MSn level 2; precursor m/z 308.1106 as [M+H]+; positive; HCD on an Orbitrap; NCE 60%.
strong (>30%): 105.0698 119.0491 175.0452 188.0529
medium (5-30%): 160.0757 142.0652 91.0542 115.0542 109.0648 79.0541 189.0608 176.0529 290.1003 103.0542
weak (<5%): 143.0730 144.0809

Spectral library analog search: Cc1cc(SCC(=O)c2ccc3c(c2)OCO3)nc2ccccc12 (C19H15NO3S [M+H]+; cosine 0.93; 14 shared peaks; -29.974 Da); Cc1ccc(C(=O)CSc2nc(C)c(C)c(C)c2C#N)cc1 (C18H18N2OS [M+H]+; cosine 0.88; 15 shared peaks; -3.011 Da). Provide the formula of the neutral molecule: C19H17NOS. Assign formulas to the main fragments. 188.0529 C11H10NS+, 175.0452 C10H9NS+, 142.0652 C10H8N+, 119.0491 C8H7O+, 105.0698 C8H9+. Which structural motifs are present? ketone; thioether; benzene ring; pyridine. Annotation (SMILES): Cc1ccc(C(=O)CSc2cc(C)c3ccccc3n2)cc1.
